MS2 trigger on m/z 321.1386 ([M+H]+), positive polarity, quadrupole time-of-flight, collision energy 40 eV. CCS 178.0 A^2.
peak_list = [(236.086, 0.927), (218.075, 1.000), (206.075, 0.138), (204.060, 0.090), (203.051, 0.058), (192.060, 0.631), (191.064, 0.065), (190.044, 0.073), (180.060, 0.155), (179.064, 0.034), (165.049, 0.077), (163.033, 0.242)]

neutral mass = 320.1307
fragments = 236.086 C11H14N3OS+; 218.075 C11H12N3S+; 192.060 C9H10N3S+
formula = C15H20N4O2S
rdbe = 8
groups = aniline nitrogen, carbamate, thiophene, pyrimidine
smiles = Cc1sc2ncnc(N3CC(OC(=O)NC(C)C)C3)c2c1C
